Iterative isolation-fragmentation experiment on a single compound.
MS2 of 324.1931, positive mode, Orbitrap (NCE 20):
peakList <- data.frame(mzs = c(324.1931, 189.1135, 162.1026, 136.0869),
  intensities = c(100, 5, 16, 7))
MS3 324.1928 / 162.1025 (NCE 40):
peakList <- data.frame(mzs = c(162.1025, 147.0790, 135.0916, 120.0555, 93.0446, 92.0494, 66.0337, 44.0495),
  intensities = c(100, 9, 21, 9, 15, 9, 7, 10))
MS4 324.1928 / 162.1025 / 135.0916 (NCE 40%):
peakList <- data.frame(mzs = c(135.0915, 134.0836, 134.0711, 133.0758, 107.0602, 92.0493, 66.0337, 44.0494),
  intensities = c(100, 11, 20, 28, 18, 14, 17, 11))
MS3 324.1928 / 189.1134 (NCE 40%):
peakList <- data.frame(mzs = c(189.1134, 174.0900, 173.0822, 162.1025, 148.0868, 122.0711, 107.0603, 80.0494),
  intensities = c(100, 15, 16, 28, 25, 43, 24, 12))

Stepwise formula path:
C17H22N7+, minus C8H10N4 gives C9H12N3+, minus CHN gives C8H11N2+
C17H22N7+, minus C7H9N3 gives C10H13N4+
ADDUCT: [M+H]+
FORMULA: C17H21N7
SMILES: c1ncc(C)c(N2CCN(c3cc(C)nc4cc(C)nn34)CC2)n1
